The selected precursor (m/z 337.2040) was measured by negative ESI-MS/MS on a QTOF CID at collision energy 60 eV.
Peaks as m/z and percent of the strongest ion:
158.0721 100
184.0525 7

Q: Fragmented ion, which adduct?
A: [M-H]-
Q: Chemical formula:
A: C20H26N4O
Q: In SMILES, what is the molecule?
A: CC(C)n1nc(-c2ccccc2)cc1NC(=O)C1CC2CCC1NC2
